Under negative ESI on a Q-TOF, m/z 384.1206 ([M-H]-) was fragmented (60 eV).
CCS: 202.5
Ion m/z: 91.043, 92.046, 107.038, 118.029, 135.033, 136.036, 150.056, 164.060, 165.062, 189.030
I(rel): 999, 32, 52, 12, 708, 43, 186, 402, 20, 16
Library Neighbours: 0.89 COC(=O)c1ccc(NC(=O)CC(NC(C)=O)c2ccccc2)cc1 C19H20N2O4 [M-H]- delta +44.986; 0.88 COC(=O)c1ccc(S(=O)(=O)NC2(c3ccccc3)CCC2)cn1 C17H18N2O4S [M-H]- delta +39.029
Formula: C19H19N3O6
Fragments: 164.060 C8H8N2O2-; 135.033 C7H5NO2-; 91.043 C6H5N-
Rdbe: 12
Groups: ester; amide; methoxy; benzene ring
Smiles: CNC(=O)c1ccc(OC)c(NC(=O)C(=O)Nc2ccc(C(=O)OC)cc2)c1
